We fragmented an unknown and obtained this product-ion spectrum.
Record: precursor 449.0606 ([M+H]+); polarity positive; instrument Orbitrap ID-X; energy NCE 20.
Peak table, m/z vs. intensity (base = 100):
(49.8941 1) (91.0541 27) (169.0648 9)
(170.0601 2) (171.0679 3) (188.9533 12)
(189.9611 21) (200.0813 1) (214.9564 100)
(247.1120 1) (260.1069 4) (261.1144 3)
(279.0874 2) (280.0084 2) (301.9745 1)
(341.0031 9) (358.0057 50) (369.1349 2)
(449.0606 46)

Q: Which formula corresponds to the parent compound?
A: C22H17BrN4O2
Q: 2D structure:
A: O=c1[nH]ncc(NN=Cc2c(OCc3ccccc3)ccc3ccccc23)c1Br
